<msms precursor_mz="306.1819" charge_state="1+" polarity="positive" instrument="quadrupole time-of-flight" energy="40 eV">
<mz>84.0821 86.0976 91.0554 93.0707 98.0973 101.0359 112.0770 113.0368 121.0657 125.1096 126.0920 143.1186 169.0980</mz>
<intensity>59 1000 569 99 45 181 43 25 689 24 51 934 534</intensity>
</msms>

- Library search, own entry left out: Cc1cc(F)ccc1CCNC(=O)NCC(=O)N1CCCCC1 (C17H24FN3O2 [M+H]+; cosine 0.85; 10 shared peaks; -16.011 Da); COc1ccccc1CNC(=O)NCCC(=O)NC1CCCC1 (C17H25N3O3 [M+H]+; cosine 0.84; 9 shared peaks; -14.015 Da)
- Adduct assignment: [M+H]+
- Molecular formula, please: C16H23N3O3
- In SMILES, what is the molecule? COc1ccccc1CNC(=O)NCC(=O)N1CCCCC1
